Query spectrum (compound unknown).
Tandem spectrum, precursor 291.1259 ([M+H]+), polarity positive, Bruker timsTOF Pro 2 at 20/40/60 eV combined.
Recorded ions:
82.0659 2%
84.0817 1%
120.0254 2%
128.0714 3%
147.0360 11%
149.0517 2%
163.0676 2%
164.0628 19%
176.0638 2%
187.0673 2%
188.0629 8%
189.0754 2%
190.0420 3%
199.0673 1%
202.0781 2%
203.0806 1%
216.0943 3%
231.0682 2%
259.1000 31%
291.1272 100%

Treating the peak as [M+H]+ leaves a neutral of 291.1259 - 1.0073 = 290.1186 Da.
Of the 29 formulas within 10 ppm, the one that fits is C14H15FN4O2 (+2.5 ppm, RDBE 9).
Sub-formulas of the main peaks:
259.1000 C13H12FN4O+, loss of methanol (CH4O)
216.0943 C12H11FN3+, loss of C2H5NO2
188.0629 C10H7FN3+, loss of C4H9NO2
164.0628 C8H7FN3+, loss of C6H9NO2
147.0360 C8H4FN2+, loss of C6H12N2O2
Suggested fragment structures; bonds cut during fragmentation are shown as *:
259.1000 *C(=O)N1CCC(Nc2ncnc3ccc(F)cc23)C1
216.0943 *CCC(C*)Nc1ncnc2ccc(F)cc12
164.0628 *Nc1ncnc2ccc(F)cc12
147.0360 *c1ncnc2ccc(F)cc12
The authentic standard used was methyl 3-[(6-fluoroquinazolin-4-yl)amino]pyrrolidine-1-carboxylate, C14H15FN4O2, SMILES COC(=O)N1CCC(Nc2ncnc3ccc(F)cc23)C1.
